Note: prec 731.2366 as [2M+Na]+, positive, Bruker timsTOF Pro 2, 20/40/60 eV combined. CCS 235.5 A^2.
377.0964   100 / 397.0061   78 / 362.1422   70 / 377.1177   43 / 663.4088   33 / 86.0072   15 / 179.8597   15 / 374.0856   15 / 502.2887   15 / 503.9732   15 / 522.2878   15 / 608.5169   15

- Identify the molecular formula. C17H15FN6O2
- Predicted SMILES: c1cn(-c2cccc(F)c2)nc1Cn1cnc2c1c(=O)n(C)c(=O)n2C
